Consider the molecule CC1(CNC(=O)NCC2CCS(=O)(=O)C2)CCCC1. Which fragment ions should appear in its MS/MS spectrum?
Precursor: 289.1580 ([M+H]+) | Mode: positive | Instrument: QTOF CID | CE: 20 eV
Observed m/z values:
133.0322 13 C5H9O2S+
150.0589 100 C5H12NO2S+
152.0552 5
289.1585 10 C13H25N2O3S+
Collision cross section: 171.7
